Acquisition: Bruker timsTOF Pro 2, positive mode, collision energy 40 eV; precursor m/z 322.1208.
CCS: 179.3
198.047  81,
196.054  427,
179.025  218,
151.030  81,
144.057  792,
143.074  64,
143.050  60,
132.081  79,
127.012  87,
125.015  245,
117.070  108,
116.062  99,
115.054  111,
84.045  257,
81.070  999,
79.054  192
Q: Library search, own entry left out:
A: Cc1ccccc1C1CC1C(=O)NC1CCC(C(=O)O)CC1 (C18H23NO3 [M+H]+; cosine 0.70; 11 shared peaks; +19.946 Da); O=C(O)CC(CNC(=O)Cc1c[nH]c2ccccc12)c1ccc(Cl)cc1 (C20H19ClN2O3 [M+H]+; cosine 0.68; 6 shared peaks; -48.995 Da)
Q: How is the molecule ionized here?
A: [M+H]+
Q: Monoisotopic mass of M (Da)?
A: 321.1132
Q: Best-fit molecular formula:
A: C17H20ClNO3
Q: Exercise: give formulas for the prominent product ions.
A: 196.054 C10H11ClNO+; 179.025 C10H8ClO+; 125.015 C7H6Cl+; 84.045 C4H6NO+; 81.070 C6H9+
Q: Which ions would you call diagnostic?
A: 125.015 = chlorobenzyl
Q: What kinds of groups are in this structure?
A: carboxylic acid; amide; benzene ring; aryl chloride
Q: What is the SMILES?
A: O=C(O)C1CCC(NC(=O)C2CC2c2ccccc2Cl)CC1
Q: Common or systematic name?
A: 4-[2-(2-chlorophenyl)cyclopropaneamido]cyclohexane-1-carboxylic acid
